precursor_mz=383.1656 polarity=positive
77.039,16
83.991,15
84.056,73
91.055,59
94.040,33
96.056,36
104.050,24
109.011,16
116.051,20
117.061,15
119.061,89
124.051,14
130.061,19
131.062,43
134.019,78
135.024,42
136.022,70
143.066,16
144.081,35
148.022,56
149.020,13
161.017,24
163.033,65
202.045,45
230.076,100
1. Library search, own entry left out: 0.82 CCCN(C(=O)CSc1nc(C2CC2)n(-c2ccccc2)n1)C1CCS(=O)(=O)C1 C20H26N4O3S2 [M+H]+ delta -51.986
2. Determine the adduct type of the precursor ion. [M+H]+
3. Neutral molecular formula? C19H22N6OS
4. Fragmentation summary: 230.076 C12H12N3S+; 202.045 C10H8N3S+; 161.017 C8H5N2S+; 124.051 C5H6N3O+; 96.056 C4H6N3+; 94.040 C4H4N3+; 84.056 C3H6N3+; 77.039 C6H5+
5. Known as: 2-[(5-cyclopropyl-1-phenyl-1H-1,2,4-triazol-3-yl)sulfanyl]-N-[1-(propan-2-yl)-1H-pyrazol-5-yl]acetamide
6. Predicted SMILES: CC(C)n1nccc1NC(=O)CSc1nc(C2CC2)n(-c2ccccc2)n1
7. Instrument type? Bruker timsTOF Pro 2
8. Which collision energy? 60 eV
9. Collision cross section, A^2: 196.3
